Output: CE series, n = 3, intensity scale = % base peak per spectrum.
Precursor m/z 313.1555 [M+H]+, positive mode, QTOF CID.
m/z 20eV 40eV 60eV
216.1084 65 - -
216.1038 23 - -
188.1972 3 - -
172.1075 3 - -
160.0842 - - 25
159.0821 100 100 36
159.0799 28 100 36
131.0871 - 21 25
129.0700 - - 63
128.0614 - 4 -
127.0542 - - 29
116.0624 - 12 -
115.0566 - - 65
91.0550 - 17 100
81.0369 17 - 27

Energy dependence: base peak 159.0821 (C11H11O+) at low CE -> 91.0550 (C7H7+) at high CE.
1. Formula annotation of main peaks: 216.1038 C13H14NO2+, 159.0821 C11H11O+, 159.0799 C11H11O+, 131.0871 C10H11+, 129.0700 C10H9+, 127.0542 C10H7+, 116.0624 C9H8+, 115.0566 C9H7+
2. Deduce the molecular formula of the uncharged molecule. C18H20N2O3
3. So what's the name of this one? N-[(furan-2-yl)methyl]-2-[(5,6,7,8-tetrahydronaphthalen-2-yl)formamido]acetamide
4. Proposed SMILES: C(=O)(CNC(=O)c1ccc2c(c1)CCCC2)NCc1ccco1
